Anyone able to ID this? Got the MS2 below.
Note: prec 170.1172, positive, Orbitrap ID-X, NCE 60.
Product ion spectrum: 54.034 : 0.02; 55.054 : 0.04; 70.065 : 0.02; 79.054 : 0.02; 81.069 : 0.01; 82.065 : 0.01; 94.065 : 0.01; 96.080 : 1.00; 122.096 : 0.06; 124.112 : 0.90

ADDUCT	[M+H]+
FORMULA	C9H15NO2
SMILES	O=C(O)C1CCCC2CCCN21
